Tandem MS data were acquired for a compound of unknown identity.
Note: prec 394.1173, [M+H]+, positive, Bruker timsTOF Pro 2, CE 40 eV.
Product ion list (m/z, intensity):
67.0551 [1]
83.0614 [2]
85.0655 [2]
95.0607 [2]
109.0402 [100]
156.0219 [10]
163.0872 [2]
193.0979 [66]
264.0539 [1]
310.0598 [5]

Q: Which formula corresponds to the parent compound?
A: C18H20ClN3O5
Q: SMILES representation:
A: C1CC(n2ncc(C(=O)Nc3ccc(OCC(=O)O)c(Cl)c3)c2C)CCO1
Q: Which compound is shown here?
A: 2-{2-chloro-4-[5-methyl-1-(oxan-4-yl)-1H-pyrazole-4-amido]phenoxy}acetic acid
